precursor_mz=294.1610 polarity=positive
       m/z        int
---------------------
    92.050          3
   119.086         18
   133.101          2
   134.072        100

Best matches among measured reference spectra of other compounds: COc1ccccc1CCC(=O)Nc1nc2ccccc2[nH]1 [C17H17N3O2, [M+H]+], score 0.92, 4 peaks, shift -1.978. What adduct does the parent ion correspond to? [M+H]+. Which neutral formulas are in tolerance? C18H19N3O (+3.1 ppm), C8H20FN9S (-3.1 ppm), C8H17F2N9O (+4.5 ppm), C10H23N5O3S (+5.3 ppm); 15 CHNOPSFCl formulas within 10 ppm. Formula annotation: C18H19N3O. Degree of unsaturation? 11. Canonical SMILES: Cc1ccc(CCC(=O)Nc2nc3ccccc3[nH]2)c(C)c1. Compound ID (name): N-(1H-1,3-benzodiazol-2-yl)-3-(2,4-dimethylphenyl)propanamide. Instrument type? Bruker timsTOF Pro 2. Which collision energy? 40 eV. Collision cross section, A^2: 167.8.
